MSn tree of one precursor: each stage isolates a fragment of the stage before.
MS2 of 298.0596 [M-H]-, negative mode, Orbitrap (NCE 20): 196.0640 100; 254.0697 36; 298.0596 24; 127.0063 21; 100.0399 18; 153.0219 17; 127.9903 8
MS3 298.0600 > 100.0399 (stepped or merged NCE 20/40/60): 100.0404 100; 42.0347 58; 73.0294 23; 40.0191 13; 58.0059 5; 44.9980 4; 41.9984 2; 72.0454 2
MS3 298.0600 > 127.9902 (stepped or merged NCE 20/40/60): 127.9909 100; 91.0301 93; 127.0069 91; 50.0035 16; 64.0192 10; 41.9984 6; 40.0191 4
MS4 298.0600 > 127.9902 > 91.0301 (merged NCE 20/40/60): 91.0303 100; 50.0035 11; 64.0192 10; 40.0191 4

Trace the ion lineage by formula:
C12H13ClN3O4- -(C8H7ClN2O2)-> C4H6NO2-
C12H13ClN3O4- -(C7H10N2O3)-> C5H3ClNO-
formula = C12H14ClN3O4
smiles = O=C(O)c1cnc(N2CCN(C(=O)CO)CC2)c(Cl)c1
